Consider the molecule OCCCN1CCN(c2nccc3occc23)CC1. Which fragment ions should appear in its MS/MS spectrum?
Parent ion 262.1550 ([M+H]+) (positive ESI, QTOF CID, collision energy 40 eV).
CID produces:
DOMINANT, > 30 % at m/z 161.0713.
INTERMEDIATE, 5–30 % at m/z 118.0289, 187.0872.
MINOR, ≤ 5 % at m/z 84.0814, 102.0913, 106.0654, 120.0448, 133.0762, 134.0602, 159.0558, 172.0634.
CCS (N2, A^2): 159.8
